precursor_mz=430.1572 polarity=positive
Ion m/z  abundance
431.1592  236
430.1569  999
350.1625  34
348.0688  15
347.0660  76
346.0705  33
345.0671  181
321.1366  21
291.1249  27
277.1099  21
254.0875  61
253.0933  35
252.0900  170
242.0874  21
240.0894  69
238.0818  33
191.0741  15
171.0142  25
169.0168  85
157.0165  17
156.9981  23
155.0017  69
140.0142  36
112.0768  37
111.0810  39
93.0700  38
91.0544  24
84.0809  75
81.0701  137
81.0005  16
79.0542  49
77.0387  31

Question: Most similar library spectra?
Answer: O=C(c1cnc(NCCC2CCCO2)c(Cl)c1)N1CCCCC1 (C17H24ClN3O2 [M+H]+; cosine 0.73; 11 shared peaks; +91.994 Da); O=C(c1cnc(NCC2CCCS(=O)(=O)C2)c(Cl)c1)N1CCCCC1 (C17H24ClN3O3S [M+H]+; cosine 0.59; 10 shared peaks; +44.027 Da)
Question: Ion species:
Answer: [M+H]+
Question: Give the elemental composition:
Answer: C19H28ClN3O4S
Question: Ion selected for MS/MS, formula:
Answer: C19H29ClN3O4S+
Question: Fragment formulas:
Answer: 345.0671 C14H18ClN2O4S+; 252.0900 C12H15ClN3O+; 169.0168 C7H6ClN2O+; 84.0809 C5H10N+; 81.0701 C6H9+
Question: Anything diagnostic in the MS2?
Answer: 84.0809 = tetrahydropyridinium (piperidine type)
Question: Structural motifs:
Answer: amide, sulfone, pyridine, piperidine, aryl chloride
Question: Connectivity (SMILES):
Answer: CS(=O)(=O)CC1(CNc2ncc(C(=O)N3CCCCC3)cc2Cl)CCOCC1
Question: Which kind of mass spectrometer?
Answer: Bruker timsTOF Pro 2
Question: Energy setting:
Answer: stepped 20/40/60 eV
Question: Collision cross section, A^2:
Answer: 203.5
